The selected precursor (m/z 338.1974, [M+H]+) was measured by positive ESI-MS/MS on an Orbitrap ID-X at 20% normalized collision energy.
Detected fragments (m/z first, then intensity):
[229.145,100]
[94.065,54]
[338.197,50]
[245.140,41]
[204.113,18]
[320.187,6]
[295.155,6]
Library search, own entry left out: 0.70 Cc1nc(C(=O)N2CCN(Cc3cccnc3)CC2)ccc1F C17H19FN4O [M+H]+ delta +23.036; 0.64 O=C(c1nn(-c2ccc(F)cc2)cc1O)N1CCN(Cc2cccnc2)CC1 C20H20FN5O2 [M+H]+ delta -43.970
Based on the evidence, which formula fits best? C19H23N5O
Moieties: amide, tertiary amine, pyridine, piperazine, pyrimidine
Best-matching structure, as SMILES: Cc1cc(C(=O)N2CCN(Cc3cccnc3)CC2)nc(C2CC2)n1
